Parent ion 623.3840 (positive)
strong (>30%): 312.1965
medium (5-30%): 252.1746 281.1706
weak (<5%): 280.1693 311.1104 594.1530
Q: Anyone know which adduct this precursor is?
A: [2M+H]+
Q: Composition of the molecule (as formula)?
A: C20H25NO2
Q: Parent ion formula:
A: C40H51N2O4+
Q: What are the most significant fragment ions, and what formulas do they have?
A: 312.1965 C20H26NO2+; 252.1746 C18H22N+
Q: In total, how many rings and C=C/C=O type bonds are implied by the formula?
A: 9
Q: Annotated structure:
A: C(=O)(NCC(c1ccccc1)C(C)C)C(OC)c1ccccc1
Q: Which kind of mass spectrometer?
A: Bruker timsTOF Pro 2
Q: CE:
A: 20 eV
Q: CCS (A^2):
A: 244.8
